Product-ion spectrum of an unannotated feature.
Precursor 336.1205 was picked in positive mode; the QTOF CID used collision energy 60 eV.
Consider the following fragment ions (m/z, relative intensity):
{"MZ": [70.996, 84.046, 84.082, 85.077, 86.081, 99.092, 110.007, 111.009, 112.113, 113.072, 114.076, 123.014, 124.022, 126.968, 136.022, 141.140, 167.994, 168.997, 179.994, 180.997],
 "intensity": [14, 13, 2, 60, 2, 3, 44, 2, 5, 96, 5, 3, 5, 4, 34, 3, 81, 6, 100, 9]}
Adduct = [M+H]+
Formula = C16H21N3OS2
Groups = lactam, tertiary amine, piperazine, thiophene, thiazole
Name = 3-(2-methylpropyl)-4-{[2-(thiophen-2-yl)-1,3-thiazol-5-yl]methyl}piperazin-2-one
Smiles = CC(C)CC1C(=O)NCCN1Cc1cnc(-c2cccs2)s1
